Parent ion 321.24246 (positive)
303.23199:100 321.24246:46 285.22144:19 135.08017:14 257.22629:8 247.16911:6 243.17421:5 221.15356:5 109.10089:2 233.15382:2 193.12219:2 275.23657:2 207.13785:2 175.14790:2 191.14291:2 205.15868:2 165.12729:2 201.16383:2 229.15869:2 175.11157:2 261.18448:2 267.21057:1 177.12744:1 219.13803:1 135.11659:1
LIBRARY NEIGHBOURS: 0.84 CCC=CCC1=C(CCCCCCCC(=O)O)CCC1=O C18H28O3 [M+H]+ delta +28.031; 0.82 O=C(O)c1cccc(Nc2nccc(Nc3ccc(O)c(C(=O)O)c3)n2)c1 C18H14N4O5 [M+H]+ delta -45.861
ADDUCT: [M+H]+
FORMULA: C20H32O3
FRAGMENTS: 303.23199 C20H31O2+, 285.22144 C20H29O+, 135.08017 C9H11O+
GROUPS: carboxylic acid; ketone
NAME: DITERPENE DERIV 329
SMILES: CC1=CC(=O)CC2C1(C)CCC(C)C2(C)CCC(C)CC(=O)O
MAIN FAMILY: Asteraceae
INSTRUMENT: Orbitrap ID-X
COLLISION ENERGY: 20% (normalized)
